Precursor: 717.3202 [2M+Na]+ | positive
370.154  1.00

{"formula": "C18H22FN3O3", "fragments": "370.154 C18H22FN3NaO3+", "rdbe": "9", "instrument": "Bruker timsTOF Pro 2", "collision_energy": "20 eV", "ccs": "248.0"}
